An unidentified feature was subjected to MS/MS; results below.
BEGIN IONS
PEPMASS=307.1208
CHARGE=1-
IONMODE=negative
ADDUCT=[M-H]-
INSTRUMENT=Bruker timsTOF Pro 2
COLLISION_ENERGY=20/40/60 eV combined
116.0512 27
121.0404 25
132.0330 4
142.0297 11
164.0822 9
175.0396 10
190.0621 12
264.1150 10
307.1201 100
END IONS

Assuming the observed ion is [M-H]-, M is 307.1208 + 1.0073 = 308.1281 Da.
Mass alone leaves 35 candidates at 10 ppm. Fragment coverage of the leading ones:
C14H17FN4O3 -1.3 ppm, 100%
C17H16N4O2 +2.4 ppm, 100%
C14H20N4O2S -8.5 ppm, 100%
Coverage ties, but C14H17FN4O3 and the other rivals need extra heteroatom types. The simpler C17H16N4O2 is right (+2.4 ppm; RDBE 12).
Here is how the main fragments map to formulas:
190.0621 C9H8N3O2-, loss of C8H7N
175.0396 C8H5N3O2-, loss of C9H10N
142.0297 C9H4NO-, loss of C8H11N3O
121.0404 C6H5N2O-, loss of C11H10N2O
116.0512 C8H6N-, loss of C9H9N3O2
The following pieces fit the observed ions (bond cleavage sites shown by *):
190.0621 *C(=O)CN(C)c1ccnc(C(N)=O)c1
175.0396 *C(=O)CN(*)c1ccnc(C(N)=O)c1
142.0297 *C(=O)Nc1cccc(C#C)c1
121.0404 *c1ccnc(C(N)=O)c1
Which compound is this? 4-({[(3-ethynylphenyl)carbamoyl]methyl}(methyl)amino)pyridine-2-carboxamide, C17H16N4O2, SMILES C#Cc1cccc(NC(=O)CN(C)c2ccnc(C(N)=O)c2)c1.
